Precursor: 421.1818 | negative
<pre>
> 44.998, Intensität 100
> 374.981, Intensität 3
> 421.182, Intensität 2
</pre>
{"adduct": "[M+HCOO]-", "formula": "C20H28N2O3S", "groups": "amide; morpholine; thiophene", "smiles": "O=C(NC1CCCCC1)C1CCc2sc(C(=O)N3CCOCC3)cc2C1", "name": "N-CYCLOHEXYL-2-(MORPHOLINE-4-CARBONYL)-4,5,6,7-TETRAHYDRO-1-BENZOTHIOPHENE-5-CARBOXAMIDE", "instrument": "Orbitrap ID-X", "collision_energy": "15% (normalized)"}
